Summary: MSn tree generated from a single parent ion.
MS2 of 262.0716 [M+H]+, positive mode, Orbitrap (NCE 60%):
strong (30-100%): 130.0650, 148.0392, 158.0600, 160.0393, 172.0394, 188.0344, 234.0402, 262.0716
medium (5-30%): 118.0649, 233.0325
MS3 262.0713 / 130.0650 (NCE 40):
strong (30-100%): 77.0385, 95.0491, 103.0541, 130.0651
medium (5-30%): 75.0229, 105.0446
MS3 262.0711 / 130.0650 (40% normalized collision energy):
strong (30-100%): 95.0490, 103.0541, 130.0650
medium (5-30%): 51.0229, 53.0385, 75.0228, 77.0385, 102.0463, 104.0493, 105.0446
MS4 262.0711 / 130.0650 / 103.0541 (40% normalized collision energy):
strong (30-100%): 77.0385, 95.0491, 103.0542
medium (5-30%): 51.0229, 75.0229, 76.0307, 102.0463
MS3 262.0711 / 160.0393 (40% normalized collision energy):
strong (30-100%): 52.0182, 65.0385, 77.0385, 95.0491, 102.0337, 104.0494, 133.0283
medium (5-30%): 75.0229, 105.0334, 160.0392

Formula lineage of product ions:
C13H12NO5+, minus C4H6O3 gives C9H6NO2+
Formula	C13H11NO5
Smiles	CCn1cc(C(=O)O)c(=O)c2cc3c(cc21)OCO3
Name	oxolinic acid
